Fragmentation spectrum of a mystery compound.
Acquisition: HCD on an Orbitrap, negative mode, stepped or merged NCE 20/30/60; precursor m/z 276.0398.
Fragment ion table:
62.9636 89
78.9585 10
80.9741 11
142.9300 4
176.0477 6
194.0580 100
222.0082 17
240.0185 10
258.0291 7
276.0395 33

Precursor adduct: [M-H]-
Elemental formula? C6H17NO7P2
Structure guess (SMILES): P(=O)(O)(O)C(O)(CCCCCN)P(=O)(O)O
Give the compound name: Neridronic acid
